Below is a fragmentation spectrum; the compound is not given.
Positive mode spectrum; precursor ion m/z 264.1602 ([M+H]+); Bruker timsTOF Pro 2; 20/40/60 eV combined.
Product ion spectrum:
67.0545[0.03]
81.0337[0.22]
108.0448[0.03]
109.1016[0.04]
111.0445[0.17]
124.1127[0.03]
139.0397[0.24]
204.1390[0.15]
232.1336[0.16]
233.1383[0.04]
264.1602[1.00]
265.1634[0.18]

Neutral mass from [M+H]+: 264.1602 - 1.0073 = 263.1529 Da.
10 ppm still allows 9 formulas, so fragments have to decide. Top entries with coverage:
C8H21N7OS +0.4 ppm, 43%
C15H21NO3 +3.0 ppm, 83%
C10H22ClN5O +6.2 ppm, 32%
C9H22N5O2P +6.9 ppm, 62%
C8H18FN7O2 +8.8 ppm, 50%
C15H21NO3 accounts for the largest share of fragment intensity and is selected (+3.0 ppm, RDBE 6).
Product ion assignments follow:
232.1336 C14H18NO2+, loss of methanol (CH4O)
204.1390 C13H18NO+, loss of C2H4O2
139.0397 C7H7O3+, loss of C8H15N
111.0445 C6H7O2+, loss of C9H15NO
81.0337 C5H5O+, loss of C10H17NO2
Substructures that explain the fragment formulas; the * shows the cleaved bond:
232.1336 *Cc1ccc(C(=O)N2CC3CCCCC3C2)o1
139.0397 *C(=O)c1ccc(COC)o1
111.0445 *c1ccc(COC)o1
81.0337 *Cc1ccc(*)o1
Result: 2-[5-(methoxymethyl)furan-2-carbonyl]-octahydro-1H-isoindole | C15H21NO3 | C1CCCC2CN(C(=O)c3ccc(COC)o3)CC12
